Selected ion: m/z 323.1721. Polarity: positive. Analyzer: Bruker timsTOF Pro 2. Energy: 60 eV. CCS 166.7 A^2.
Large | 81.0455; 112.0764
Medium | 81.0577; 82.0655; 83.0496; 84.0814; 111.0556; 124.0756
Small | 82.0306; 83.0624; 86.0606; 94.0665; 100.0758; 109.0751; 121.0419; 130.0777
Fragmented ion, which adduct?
[M+H]+
Which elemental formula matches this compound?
C15H22N4O4
Top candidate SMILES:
CCc1noc(COC2CN(C(=O)C3(C)CCC(=O)NC3)C2)n1
